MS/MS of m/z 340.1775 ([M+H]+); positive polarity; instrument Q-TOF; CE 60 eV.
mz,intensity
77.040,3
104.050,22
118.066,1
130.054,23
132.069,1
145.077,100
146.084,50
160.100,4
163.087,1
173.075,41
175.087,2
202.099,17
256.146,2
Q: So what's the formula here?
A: C18H21N5O2
Q: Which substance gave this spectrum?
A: 1,2-dimethyl-5-[4-(3-methyl-1,2,4-oxadiazol-5-yl)piperidine-1-carbonyl]-1H-1,3-benzodiazole
Q: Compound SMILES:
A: Cc1noc(C2CCN(C(=O)c3ccc4c(c3)nc(C)n4C)CC2)n1
